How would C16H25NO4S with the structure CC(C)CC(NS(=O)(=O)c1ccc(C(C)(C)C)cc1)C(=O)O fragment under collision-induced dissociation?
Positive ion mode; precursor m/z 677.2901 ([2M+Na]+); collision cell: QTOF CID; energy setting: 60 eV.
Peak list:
86.097 (14, C5H12N+), 133.100 (5, C10H13+), 197.064 (21, C10H13O2S+), 282.153 (24, C15H24NO2S+), 350.140 (100, C16H25NNaO4S+)
CCS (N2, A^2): 272.4
